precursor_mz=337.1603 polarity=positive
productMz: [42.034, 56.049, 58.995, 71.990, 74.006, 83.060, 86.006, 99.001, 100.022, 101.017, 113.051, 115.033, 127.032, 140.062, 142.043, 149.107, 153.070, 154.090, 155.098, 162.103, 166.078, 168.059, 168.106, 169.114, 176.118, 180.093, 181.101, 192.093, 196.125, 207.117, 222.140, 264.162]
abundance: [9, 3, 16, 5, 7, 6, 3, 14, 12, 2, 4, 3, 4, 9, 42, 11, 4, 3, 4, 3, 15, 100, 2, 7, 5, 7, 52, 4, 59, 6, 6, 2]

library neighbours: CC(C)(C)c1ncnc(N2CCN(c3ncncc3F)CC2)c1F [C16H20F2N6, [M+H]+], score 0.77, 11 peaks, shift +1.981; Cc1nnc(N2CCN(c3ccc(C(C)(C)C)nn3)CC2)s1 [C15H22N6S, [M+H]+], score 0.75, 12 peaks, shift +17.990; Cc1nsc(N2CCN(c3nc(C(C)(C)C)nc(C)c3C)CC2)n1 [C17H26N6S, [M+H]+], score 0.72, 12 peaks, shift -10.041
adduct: [M+H]+
candidate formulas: C15H21FN6S (-0.7 ppm), C9H20F4N6O3 (-0.8 ppm), C9H21ClN10O2 (-2.2 ppm), C11H24ClF3N4O2 (-2.9 ppm); 24 CHNOPSFCl formulas within 5 ppm
formula: C15H21FN6S
groups: piperazine, pyrimidine, aryl fluoride
smiles: Cc1nnc(N2CCN(c3ncnc(C(C)(C)C)c3F)CC2)s1
instrument: Orbitrap ID-X
collision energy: NCE 60%
